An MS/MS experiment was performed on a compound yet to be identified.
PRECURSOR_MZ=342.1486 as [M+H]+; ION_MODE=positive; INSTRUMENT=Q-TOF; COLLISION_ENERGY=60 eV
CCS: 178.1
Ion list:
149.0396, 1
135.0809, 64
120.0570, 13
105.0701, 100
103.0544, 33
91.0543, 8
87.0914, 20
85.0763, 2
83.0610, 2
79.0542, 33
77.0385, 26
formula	C15H23N3O4S
groups	amide; methoxy; sulfonamide; benzene ring; piperazine
smiles	COc1ccccc1C(C)CC(=O)N1CCN(S(N)(=O)=O)CC1
name	4-[3-(2-methoxyphenyl)butanoyl]piperazine-1-sulfonamide
